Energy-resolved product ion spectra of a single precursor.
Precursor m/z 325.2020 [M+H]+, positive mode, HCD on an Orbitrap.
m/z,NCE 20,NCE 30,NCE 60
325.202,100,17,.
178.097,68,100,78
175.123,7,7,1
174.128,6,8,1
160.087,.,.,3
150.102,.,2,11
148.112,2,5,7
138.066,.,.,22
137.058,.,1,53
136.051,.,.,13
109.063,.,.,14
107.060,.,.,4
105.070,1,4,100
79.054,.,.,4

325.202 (C19H25N4O+) rules the low-energy spectrum, and 105.070 (C8H9+) rules the high-energy one.
Neutral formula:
C19H24N4O
Enter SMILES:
c1(N2CCN(CCc3ccccc3)CC2)nccn(C2CC2)c1=O
